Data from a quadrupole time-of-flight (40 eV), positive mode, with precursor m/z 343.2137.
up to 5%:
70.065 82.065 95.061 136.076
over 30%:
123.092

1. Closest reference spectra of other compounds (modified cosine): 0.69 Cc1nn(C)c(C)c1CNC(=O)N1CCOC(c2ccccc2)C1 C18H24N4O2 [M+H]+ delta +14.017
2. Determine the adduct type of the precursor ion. [M+H]+
3. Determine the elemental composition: C19H26N4O2
4. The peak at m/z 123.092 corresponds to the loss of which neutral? C12H16N2O2
5. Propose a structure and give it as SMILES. CCc1nn(C)cc1CN1CCCC1C(=O)Nc1ccc(OC)cc1
